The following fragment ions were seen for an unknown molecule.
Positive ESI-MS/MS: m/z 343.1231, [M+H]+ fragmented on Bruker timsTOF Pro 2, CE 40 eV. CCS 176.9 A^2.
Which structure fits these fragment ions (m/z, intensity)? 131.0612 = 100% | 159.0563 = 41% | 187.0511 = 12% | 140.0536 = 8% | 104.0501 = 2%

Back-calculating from [M+H]+, 343.1231 - 1.0073 yields a neutral mass of 342.1158 Da.
Taking C17H18N4O2S from the 79 candidates at 10 ppm (+2.3 ppm error, RDBE 11).
Given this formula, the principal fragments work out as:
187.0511 C10H7N2O2+, loss of C7H12N2S
159.0563 C9H7N2O+, loss of C8H12N2OS
140.0536 C7H10NS+, loss of C10H9N3O2
131.0612 C8H7N2+, loss of C9H12N2O2S
Solution: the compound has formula C17H18N4O2S and SMILES CC(C)c1csc(CNC(=O)Cn2c(=O)cnc3ccccc32)n1.
